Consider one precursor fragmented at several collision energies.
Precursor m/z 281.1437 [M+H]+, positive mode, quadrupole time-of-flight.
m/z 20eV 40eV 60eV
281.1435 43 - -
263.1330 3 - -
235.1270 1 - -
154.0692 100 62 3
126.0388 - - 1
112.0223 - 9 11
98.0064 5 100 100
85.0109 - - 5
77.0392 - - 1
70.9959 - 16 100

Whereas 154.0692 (C8H12NS+) is the most intense fragment under gentle conditions, 98.0064 (C4H4NS+) prevails under harsh ones.
Q: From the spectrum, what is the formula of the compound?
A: C13H20N4OS
Q: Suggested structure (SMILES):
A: CC(O)Cc1cn(Cc2csc(C(C)(C)C)n2)nn1
